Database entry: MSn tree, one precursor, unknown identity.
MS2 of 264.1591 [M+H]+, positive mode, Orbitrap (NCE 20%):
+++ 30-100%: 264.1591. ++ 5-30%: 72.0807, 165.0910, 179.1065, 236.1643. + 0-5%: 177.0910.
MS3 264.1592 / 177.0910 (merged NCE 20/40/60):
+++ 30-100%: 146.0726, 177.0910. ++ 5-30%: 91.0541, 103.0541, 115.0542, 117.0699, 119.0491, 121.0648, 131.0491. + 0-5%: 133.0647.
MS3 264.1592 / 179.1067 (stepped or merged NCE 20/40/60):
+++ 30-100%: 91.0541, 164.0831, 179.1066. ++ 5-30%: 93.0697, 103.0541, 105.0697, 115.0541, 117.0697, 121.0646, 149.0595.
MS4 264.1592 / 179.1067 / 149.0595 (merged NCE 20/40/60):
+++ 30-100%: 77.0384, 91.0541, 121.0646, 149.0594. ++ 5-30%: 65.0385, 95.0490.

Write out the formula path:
C15H22NO3+, minus C4H9NO gives C11H13O2+
C15H22NO3+, minus C4H7NO gives C11H15O2+, minus C2H6 gives C9H9O2+
FORMULA	C15H21NO3
SMILES	c1c2c(cc(OC)c1OC)CC(=O)N(CCC)CC2
